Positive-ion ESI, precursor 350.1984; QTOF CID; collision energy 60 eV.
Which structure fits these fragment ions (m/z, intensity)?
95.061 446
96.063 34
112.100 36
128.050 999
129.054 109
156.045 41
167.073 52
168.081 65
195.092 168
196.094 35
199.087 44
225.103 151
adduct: [M+H]+
candidate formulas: C14H28ClF4N3 (+1.0 ppm), C20H23N5O (+2.5 ppm), C19H28ClN3O (-2.8 ppm); 27 CHNOPSFCl formulas within 10 ppm
formula: C20H23N5O
precursor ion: C20H24N5O+
groups: amide, tertiary amine, benzene ring, pyridine, imidazole
smiles: Cn1ccnc1CN1CCCN(C(=O)c2ccc3ccccc3n2)CC1
name: 2-{4-[(1-methyl-1H-imidazol-2-yl)methyl]-1,4-diazepane-1-carbonyl}quinoline
